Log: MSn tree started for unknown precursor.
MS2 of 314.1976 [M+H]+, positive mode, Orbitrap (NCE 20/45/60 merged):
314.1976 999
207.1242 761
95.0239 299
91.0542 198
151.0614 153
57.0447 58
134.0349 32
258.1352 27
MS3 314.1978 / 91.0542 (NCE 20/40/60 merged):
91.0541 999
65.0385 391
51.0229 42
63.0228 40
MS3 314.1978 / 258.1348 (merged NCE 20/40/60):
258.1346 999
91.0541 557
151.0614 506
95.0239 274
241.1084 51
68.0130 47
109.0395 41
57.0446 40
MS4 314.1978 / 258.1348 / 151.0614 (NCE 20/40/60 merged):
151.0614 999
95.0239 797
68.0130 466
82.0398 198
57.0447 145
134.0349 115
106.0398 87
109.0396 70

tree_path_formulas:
C17H24N5O+, minus C10H17N5O gives C7H7+
C17H24N5O+, minus C4H8 gives C13H16N5O+, minus C7H9N gives C6H7N4O+
Q: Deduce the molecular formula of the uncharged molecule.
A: C17H23N5O
Q: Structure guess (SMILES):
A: CCCCN(C)c1ncc(C(=O)NCc2ccccc2)c(N)n1
Q: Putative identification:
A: 4-AMINO-N-BENZYL-2-[BUTYL(METHYL)AMINO]PYRIMIDINE-5-CARBOXAMIDE
